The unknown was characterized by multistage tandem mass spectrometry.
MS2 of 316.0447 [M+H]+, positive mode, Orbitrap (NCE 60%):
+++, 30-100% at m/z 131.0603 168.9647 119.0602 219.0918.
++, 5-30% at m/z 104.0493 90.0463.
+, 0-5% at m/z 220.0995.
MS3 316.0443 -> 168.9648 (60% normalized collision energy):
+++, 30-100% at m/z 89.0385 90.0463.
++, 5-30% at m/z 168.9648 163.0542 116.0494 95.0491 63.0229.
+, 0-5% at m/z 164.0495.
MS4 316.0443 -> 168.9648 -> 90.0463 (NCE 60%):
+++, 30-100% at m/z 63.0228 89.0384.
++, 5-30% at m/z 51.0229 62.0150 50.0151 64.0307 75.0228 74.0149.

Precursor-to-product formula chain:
C15H15BrN3+ -(C8H9N3)-> C7H6Br+ -(Br)-> C7H6+
1. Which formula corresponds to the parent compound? C15H14BrN3
2. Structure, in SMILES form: Brc1ccc(CNCc2nc3ccccc3[nH]2)cc1
3. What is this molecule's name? 1H-benzimidazol-2-yl-N-(4-bromobenzyl)methanamine
